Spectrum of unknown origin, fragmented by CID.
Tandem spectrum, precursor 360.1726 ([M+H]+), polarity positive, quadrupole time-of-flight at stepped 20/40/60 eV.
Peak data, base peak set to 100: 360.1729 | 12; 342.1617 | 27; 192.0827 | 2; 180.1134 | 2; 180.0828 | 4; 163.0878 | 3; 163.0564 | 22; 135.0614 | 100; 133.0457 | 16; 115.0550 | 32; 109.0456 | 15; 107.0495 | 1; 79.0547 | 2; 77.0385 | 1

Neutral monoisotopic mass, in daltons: 359.1645. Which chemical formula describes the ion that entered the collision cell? C19H23FN3O3+. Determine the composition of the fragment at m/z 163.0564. C10H8FO+. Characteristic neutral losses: H2O (water) to 342.1617. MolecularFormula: C19H22FN3O3. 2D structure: Cc1noc(C2CC(O)C(CNC(=O)C3(c4ccccc4F)CC3)C2)n1.
